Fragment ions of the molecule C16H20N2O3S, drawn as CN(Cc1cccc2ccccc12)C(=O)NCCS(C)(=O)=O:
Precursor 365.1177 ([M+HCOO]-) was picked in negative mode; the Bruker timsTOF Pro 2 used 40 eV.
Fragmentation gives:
peak_mz <- c(63.9631, 77.9786, 78.9852, 93.0012, 170.0964, 213.1063)
y <- c(0.041, 0.218, 0.169, 1.000, 0.036, 0.052)
